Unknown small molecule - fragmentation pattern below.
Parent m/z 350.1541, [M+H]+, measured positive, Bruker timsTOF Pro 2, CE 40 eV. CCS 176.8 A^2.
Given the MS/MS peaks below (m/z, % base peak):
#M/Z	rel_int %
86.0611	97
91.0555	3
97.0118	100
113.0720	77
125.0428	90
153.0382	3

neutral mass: 349.1460
fragments: 153.0382 C8H9OS+, 125.0428 C7H9S+, 113.0720 C5H9N2O+, 97.0118 C5H5S+, 86.0611 C4H8NO+
formula: C17H23N3O3S
smiles: CC(Cc1cccs1)C(=O)N1CCOCC1c1nnc(C(C)C)o1
